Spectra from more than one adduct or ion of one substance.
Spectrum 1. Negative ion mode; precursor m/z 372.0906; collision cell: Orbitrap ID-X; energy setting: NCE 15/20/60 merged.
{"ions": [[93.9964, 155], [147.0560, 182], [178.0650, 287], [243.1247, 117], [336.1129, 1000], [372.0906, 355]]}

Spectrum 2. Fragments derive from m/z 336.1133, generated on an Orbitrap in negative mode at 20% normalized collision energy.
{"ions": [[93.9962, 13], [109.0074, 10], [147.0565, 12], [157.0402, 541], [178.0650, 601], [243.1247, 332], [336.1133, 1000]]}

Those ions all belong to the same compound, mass 337.1212 from 372.0906 as [M+Cl]-; 337.1206 from 336.1133 as [M-H]-.
Q: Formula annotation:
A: C14H19N5O3S
Q: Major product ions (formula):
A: from the [M+Cl]- precursor, 336.1129 C14H18N5O3S-, 243.1247 C13H15N4O-, 178.0650 C5H12N3O2S-, 93.9964 CH4NO2S-
Q: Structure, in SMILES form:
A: CNS(=O)(=O)N1CCN(C(=O)Cc2c[nH]c3ncccc23)CC1
